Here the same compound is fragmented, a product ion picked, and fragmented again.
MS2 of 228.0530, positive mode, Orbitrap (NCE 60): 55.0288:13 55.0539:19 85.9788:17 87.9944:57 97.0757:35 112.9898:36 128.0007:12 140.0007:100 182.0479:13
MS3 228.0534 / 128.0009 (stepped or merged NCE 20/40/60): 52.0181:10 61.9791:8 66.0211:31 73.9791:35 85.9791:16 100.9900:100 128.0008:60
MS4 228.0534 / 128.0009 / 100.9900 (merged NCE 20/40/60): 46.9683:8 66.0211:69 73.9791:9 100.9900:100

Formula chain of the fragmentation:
C9H11ClN3O2+, minus C5H8O2 gives C4H3ClN3+, minus CHN gives C3H2ClN2+
ADDUCT: [M+H]+
FORMULA: C9H10ClN3O2
SMILES: O=C(O)c1nc(N2CCCC2)ncc1Cl
NAME: 5-chloro-2-(pyrrolidin-1-yl)pyrimidine-4-carboxylic acid
